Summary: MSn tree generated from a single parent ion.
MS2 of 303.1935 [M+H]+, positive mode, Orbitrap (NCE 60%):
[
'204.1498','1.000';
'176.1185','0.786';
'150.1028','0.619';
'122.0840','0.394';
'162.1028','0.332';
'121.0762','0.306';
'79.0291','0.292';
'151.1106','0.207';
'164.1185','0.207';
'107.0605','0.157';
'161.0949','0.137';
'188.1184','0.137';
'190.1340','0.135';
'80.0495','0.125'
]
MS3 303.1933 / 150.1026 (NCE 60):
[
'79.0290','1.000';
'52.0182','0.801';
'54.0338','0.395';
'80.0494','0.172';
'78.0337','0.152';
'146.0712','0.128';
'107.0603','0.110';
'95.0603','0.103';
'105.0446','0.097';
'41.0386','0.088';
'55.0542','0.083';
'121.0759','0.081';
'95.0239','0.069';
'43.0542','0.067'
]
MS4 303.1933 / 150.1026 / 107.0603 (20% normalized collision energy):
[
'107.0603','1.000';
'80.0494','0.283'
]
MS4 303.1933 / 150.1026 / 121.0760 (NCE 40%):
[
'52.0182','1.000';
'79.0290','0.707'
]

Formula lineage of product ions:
C15H23N6O+, minus C7H11N3O gives C8H12N3+, minus C2H5N gives C6H7N2+
C15H23N6O+, minus C7H11N3O gives C8H12N3+, minus CH3N gives C7H9N2+
Chemical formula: C15H22N6O. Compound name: (1-{1-[2-(propan-2-yl)pyrimidin-4-yl]piperidin-3-yl}-1H-1,2,3-triazol-4-yl)methanol. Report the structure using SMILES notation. C1CC(n2cc(CO)nn2)CN(c2ccnc(C(C)C)n2)C1.
